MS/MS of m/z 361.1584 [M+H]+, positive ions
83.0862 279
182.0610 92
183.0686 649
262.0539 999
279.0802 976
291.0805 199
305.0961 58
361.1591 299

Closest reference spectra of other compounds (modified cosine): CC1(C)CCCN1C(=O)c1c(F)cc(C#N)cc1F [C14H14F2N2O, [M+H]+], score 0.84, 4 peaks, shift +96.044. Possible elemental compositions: C19H24N2O3S (+1.0 ppm), C22H20F4 (+2.8 ppm), C20H17FN6 (+3.5 ppm); 85 CHNOPSFCl formulas within 10 ppm. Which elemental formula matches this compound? C19H24N2O3S. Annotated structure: c1cc(Oc2ncccc2CNC(C)C2(C)CC2)cc(S(C)(=O)=O)c1. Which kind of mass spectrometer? Bruker timsTOF Pro 2. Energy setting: 20 eV. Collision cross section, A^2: 184.4.
